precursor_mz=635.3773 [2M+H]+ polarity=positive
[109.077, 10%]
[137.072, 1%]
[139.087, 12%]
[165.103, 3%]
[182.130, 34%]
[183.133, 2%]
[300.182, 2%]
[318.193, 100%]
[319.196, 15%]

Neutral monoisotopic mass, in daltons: 317.1852. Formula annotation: C16H23N5O2. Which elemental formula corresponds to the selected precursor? C32H47N10O4+. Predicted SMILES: Cc1nnc(C2CCCN(C(=O)Cc3c(C)n[nH]c3C)C2C)o1. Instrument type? Bruker timsTOF Pro 2. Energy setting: stepped 20/40/60 eV. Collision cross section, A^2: 245.4.
